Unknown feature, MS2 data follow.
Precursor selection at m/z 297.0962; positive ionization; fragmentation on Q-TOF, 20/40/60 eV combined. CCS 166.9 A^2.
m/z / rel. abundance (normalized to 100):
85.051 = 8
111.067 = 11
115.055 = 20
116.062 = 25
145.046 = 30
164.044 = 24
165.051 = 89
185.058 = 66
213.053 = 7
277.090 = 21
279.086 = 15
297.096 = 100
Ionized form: [M+H]+. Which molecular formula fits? C13H11F3N4O. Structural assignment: O=C(Nc1nnc[nH]1)C1(c2cccc(C(F)(F)F)c2)CC1.
